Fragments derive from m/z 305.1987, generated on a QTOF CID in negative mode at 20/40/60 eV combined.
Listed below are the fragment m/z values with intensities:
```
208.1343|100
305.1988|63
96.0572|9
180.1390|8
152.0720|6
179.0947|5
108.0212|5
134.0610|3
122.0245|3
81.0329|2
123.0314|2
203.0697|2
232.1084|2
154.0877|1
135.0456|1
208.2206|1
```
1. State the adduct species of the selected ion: [M-H]-
2. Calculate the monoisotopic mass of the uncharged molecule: 306.2056
3. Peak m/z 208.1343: C12H18NO2-
4. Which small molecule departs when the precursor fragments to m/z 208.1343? C4H7N3
5. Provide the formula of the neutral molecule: C16H26N4O2
6. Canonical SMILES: Cn1cc(NC(=O)C2(CC(=O)NC(C)(C)C)CCCC2)cn1
